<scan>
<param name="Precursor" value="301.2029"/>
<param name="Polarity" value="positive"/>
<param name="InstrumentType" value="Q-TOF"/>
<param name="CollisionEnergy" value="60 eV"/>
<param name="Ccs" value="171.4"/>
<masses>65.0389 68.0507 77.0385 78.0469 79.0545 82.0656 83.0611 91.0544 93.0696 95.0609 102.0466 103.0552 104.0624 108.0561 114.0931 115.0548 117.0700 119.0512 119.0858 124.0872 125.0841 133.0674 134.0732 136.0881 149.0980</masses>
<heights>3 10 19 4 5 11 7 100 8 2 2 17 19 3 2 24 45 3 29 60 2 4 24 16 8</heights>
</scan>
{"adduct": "[M+H]+", "formula": "C17H24N4O", "fragments": "124.0872 C6H10N3+; 119.0858 C9H11+; 117.0700 C9H9+; 115.0548 C9H7+; 91.0544 C7H7+", "diagnostic_ions": "91.0544 = benzyl/tropylium, 77.0385 = phenyl", "rdbe": "8", "smiles": "COc1ccc(C)cc1C(C)NCc1nnc(C2CC2)n1C"}
